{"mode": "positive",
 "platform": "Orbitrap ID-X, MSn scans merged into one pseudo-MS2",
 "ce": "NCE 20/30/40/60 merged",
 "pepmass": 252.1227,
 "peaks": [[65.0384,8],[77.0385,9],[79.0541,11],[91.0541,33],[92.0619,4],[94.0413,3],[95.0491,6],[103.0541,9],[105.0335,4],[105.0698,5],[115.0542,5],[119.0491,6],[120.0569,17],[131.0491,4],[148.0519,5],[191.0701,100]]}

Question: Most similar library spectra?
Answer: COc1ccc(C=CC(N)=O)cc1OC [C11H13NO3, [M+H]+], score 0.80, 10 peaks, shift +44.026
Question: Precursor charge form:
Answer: [M+H]+
Question: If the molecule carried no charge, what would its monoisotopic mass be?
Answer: 251.1158
Question: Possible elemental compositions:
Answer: C11H19F2NOS (-0.5 ppm), C13H17NO4 (-1.3 ppm), C8H18ClN5O2 (+2.1 ppm), C7H18N5O3P (+2.8 ppm), C14H18FNS (+4.1 ppm)
Question: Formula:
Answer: C13H17NO4
Question: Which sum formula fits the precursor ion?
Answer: C13H18NO4+
Question: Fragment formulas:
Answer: 191.0701 C11H11O3+, 120.0569 C8H8O+, 119.0491 C8H7O+, 103.0541 C8H7+, 95.0491 C6H7O+, 91.0541 C7H7+, 79.0541 C6H7+, 77.0385 C6H5+
Question: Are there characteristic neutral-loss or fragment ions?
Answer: 105.0335 = benzoyl, 91.0541 = benzyl/tropylium, 77.0385 = phenyl
Question: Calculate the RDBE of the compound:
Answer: 6
Question: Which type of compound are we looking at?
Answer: Benzoic acids and derivatives
Question: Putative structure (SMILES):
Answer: C=CCc1cc(OC)c(O)c(C(=O)NCCO)c1
Question: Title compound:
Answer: Alibendol
